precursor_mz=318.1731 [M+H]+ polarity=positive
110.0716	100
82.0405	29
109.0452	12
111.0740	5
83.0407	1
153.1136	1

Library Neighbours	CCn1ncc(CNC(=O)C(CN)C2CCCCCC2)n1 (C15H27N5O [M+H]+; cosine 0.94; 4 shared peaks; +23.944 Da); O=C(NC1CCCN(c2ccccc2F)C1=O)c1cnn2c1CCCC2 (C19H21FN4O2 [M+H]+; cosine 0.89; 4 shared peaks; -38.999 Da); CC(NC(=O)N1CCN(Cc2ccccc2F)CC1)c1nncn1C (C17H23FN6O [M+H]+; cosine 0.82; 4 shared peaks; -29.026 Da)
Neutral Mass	317.1652
Candidate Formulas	C18H24ClN3 (-0.2 ppm), C16H20FN5O (+2.0 ppm), C13H26F3NO2S (+6.9 ppm), C13H24FN5OS (-8.6 ppm); 24 CHNOPSFCl formulas within 10 ppm
Formula	C16H20FN5O
Fragments	110.0716 C5H8N3+, 109.0452 C7H6F+, 82.0405 C3H4N3+
Diagnostic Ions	109.0452 = fluorobenzyl
Groups	lactam; secondary amine; benzene ring; aryl fluoride
Smiles	CCn1ncc(CNC2CCN(Cc3ccc(F)cc3)C2=O)n1
Name	3-{[(2-ethyl-2H-1,2,3-triazol-4-yl)methyl]amino}-1-[(4-fluorophenyl)methyl]pyrrolidin-2-one
Instrument	Bruker timsTOF Pro 2
Collision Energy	40 eV
Ccs	175.8
